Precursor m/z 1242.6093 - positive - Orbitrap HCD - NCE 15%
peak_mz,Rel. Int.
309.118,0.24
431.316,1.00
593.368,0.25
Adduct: [M+NH4]+
Formula: C57H92O28
Fragments: 593.368 C33H53O9+, 309.118 C12H21O9+
Rdbe: 12
Np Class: Terpenoids > Steroids
Smiles: CC1OC(OC2C(CO)OC(OC3CCC4(C)C(=CCC5C4CCC4(C)C5CC5OC6(CCC(C)(COC7OC(CO)C(O)C(O)C7O)O6)C(C)C54)C3)C(OC3OC(CO)C(O)C(OC4OC(CO)C(O)C(O)C4O)C3O)C2O)C(O)C(O)C1O
Main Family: Poaceae
